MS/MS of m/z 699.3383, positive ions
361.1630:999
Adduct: [2M+Na]+
Formula: C19H22N4O2
Instrument: Bruker timsTOF Pro 2
Collision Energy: 40 eV
Ccs: 258.9
